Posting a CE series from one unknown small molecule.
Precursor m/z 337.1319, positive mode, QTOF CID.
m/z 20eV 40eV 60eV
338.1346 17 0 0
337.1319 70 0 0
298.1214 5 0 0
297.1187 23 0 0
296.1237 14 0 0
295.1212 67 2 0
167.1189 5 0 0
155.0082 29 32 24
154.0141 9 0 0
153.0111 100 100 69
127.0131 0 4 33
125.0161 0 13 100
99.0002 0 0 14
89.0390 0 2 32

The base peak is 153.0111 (C8H6ClO+) when the collision energy is low and 125.0161 (C7H6Cl+) when it is high.
Ionized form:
[M+H]+
So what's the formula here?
C17H21ClN2O3
Identify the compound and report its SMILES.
CC(=O)N1CCOC2CCN(C(=O)c3ccc(C)cc3Cl)CC21
